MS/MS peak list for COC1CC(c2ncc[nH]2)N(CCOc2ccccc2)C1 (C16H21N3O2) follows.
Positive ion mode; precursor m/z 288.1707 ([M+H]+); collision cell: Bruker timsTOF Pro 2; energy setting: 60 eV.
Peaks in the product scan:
94.066 / 999
77.039 / 375
96.081 / 236
93.058 / 219
78.034 / 197
91.055 / 131
80.050 / 125
68.050 / 63
103.055 / 63
93.071 / 56
121.066 / 50
82.066 / 42
188.108 / 37
84.045 / 33
92.050 / 32
71.050 / 25
CCS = 167.0
